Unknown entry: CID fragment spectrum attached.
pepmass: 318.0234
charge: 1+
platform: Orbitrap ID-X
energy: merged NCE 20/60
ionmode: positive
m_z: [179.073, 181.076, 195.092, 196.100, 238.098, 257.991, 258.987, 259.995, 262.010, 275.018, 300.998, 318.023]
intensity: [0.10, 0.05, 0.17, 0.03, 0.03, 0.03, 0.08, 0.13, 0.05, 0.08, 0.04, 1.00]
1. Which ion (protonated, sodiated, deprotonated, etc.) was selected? [M+H]+
2. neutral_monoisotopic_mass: 317.0164
3. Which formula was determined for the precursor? C14H13BrN3O+
4. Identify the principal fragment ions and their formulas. 275.018 C13H12BrN2+, 259.995 C12H9BrN2+, 258.987 C12H8BrN2+, 195.092 C13H11N2+, 179.073 C13H9N+
5. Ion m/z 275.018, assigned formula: C13H12BrN2+
6. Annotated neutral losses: CHNO (isocyanic acid) to 275.018
7. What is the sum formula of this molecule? C14H12BrN3O
8. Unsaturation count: 10
9. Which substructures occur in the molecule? lactam, benzene ring, pyridine, aryl bromide
10. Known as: 6-(2-amino-5-bromopyridin-3-yl)-3,4-dihydroisoquinolin-1(2H)-one
11. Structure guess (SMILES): O=C1NCCc2cc(-c3cc(Br)cnc3N)ccc21
